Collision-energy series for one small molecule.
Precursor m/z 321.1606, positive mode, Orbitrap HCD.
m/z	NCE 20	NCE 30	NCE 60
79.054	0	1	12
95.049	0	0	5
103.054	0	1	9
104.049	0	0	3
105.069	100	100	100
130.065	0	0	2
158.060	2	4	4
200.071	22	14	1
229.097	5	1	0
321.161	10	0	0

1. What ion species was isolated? [M+H]+
2. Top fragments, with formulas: 200.071 C12H10NO2+; 105.069 C8H9+; 79.054 C6H7+
3. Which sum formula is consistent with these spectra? C20H20N2O2
4. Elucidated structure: Cc1ccccc1CNC(=O)CCc1conc1-c1ccccc1
5. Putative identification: N-[(2-METHYLPHENYL)METHYL]-3-(3-PHENYL-1,2-OXAZOL-4-YL)PROPANAMIDE
